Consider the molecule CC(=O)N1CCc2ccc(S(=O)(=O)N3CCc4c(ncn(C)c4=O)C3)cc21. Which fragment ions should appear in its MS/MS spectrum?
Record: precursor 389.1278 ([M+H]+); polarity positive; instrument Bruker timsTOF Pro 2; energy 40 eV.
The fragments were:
Tall (above 30% of base peak): [118.065	160.076	164.082]
Medium (5-30%): [137.071	166.098	283.157	347.118]
Short (below 5%): [91.055	107.061	117.058	136.063	182.028]
CCS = 182.6
